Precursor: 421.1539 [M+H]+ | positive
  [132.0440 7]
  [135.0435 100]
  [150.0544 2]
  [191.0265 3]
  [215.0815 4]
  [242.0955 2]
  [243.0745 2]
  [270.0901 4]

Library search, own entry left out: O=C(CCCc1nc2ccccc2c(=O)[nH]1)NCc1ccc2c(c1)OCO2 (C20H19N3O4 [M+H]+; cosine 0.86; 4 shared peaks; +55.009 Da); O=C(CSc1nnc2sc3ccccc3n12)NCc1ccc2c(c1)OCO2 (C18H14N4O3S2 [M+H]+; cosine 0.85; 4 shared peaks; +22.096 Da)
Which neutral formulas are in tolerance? C19H24N4O5S (-0.3 ppm), C11H23ClF6N6O2 (-2.1 ppm), C18H29ClN2O5S (-4.6 ppm); 94 CHNOPSFCl formulas within 5 ppm
Best-fit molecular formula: C19H24N4O5S
Label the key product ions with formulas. 270.0901 C11H16N3O3S+; 215.0815 C12H11N2O2+; 135.0435 C8H7O2+; 132.0440 C8H6NO+
Functional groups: amide, sulfonamide, benzene ring, piperidine, imidazole
Which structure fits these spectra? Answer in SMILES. CCn1cnc(S(=O)(=O)N2CCC(C(=O)NCc3ccc4c(c3)OCO4)CC2)c1
Q: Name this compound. N-[(2H-1,3-BENZODIOXOL-5-YL)METHYL]-1-[(1-ETHYL-1H-IMIDAZOL-4-YL)SULFONYL]PIPERIDINE-4-CARBOXAMIDE
Instrument: Orbitrap ID-X
Which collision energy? NCE 30%
